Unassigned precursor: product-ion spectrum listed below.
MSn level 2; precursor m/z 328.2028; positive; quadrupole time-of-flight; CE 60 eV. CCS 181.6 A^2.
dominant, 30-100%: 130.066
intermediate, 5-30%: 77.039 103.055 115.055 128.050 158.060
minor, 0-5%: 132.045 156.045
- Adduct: [M+H]+
- Which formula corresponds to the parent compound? C19H25N3O2
- Which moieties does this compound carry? amide, phenol, secondary amine, benzene ring, pyridine, piperidine
- Write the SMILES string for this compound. CC(C)C(=O)N1CCC(NCc2cc3ccccc3nc2O)CC1
- Assigned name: 1-(4-{[(2-hydroxyquinolin-3-yl)methyl]amino}piperidin-1-yl)-2-methylpropan-1-one
